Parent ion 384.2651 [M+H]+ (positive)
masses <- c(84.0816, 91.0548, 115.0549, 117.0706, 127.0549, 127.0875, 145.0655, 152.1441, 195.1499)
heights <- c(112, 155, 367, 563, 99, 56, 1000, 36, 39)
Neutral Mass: 383.2573
Formula: C23H33N3O2
Fragments: 145.0655 C10H9O+, 117.0706 C9H9+, 115.0549 C9H7+
Diagnostic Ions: 84.0816 = tetrahydropyridinium (piperidine type)
Rdbe: 9
Name: 3-[1-(1-benzofuran-2-yl)ethyl]-1-(1-cyclopentylpiperidin-4-yl)-3-ethylurea
Smiles: CCN(C(=O)NC1CCN(C2CCCC2)CC1)C(C)c1cc2ccccc2o1
Instrument: Bruker timsTOF Pro 2
Collision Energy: 60 eV
Ccs: 192.7
